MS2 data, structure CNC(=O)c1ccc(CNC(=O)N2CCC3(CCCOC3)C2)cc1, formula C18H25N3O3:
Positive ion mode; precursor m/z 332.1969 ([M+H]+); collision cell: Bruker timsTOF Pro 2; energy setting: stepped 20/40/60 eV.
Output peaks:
79.0547: 7.1
89.0392: 5.5
91.0542: 9.8
114.0551: 10.5
120.0811: 97.7
124.1121: 6.1
138.0917: 14.9
140.1071: 6.2
142.1229: 65.9
147.0922: 10.5
148.0762: 39.0
160.0400: 10.1
168.1025: 59.0
191.0819: 9.0
301.1553: 66.1
332.1970: 100.0
Collision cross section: 182.7
